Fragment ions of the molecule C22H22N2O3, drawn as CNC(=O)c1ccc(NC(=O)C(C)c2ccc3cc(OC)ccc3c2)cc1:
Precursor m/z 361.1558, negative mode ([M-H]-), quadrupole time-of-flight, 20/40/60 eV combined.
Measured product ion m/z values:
[169.066,100] C12H9O-, [170.073,70] C12H10O-, [175.051,43] C9H7N2O2-, [361.155,38] C22H21N2O3-, [118.030,12] C7H4NO-, [185.097,10] C13H13O-
CCS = 214.7
